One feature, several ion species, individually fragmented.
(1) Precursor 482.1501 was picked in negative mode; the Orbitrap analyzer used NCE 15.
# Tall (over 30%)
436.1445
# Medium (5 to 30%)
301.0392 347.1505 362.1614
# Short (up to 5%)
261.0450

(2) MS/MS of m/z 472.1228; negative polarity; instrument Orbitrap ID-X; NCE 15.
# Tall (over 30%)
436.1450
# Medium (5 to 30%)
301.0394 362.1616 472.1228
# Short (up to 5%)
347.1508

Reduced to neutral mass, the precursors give 437.1519 from 482.1501 as [M+HCOO]-, 437.1534 from 472.1228 as [M+Cl]-.
Q: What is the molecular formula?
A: C22H23N5O3S
Q: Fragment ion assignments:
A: from the [M+HCOO]- precursor, 436.1445 C22H22N5O3S-; 301.0392 C13H9N4O3S-
Q: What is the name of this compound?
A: 2-{[4-amino-5-(7-methoxy-1-benzofuran-2-yl)-4H-1,2,4-triazol-3-yl]sulfanyl}-N-[2-(propan-2-yl)phenyl]acetamide
Q: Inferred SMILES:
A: COc1cccc2cc(-c3nnc(SCC(=O)Nc4ccccc4C(C)C)n3N)oc12
